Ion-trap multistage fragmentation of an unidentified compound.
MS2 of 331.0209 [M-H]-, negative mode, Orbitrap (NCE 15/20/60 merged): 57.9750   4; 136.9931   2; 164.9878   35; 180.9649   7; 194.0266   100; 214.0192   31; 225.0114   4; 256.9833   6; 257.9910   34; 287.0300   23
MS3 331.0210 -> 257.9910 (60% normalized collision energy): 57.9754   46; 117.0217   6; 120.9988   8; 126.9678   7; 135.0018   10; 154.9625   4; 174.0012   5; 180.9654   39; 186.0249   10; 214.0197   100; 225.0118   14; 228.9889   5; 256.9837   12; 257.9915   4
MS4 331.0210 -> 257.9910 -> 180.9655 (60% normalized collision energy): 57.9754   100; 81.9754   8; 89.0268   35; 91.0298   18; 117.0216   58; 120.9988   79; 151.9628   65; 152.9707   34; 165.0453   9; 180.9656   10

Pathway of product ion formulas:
C15H11N2O3S2- -(C3H5O2)-> C12H6N2OS2- -(C5H3N)-> C7H3NOS2-
Question: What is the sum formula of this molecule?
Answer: C15H12N2O3S2
Question: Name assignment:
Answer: 2-[(6-ethoxy-1,3-benzothiazol-2-yl)sulfanyl]nicotinic acid
Question: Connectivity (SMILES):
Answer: CCOc1ccc2nc(Sc3ncccc3C(=O)O)sc2c1
